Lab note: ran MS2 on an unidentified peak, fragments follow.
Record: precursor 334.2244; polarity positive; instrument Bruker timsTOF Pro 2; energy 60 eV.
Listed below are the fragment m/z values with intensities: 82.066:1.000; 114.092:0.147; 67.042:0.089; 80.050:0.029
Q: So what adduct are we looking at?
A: [M+H]+
Q: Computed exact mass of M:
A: 333.2165
Q: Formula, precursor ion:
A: C17H28N5O2+
Q: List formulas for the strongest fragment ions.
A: 114.092 C6H12NO+; 82.066 C5H8N+; 67.042 C4H5N+
Q: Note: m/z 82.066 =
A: C5H8N+
Q: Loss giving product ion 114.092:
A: C11H16N4O
Q: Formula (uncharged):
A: C17H27N5O2
Q: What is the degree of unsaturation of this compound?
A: 7
Q: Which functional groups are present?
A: amide; methoxy; tertiary amine; aniline nitrogen; pyrrolidine
Q: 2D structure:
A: COC1CC(C(=O)N2CCCN(c3ccc(C)nn3)CC2)N(C)C1
